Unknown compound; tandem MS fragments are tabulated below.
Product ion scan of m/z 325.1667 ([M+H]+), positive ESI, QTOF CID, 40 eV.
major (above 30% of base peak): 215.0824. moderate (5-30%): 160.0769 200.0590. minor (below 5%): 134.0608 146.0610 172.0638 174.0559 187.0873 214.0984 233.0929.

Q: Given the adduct [M+H]+, what is the neutral mass? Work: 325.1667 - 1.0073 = 324.1594 Da.
Mass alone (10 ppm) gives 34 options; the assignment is C18H20N4O2, error +2.5 ppm, RDBE 11.
Major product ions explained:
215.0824 C12H11N2O2+, loss of C6H10N2
200.0590 C11H8N2O2+, loss of C7H13N2
The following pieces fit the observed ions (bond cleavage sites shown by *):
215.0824 *C(=O)c1nc(-c2cccc(OC)c2)[nH]c1C
This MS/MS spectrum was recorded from COc1cccc(-c2nc(C(=O)NC3CCC(C#N)C3)c(C)[nH]2)c1, which has the formula C18H20N4O2.
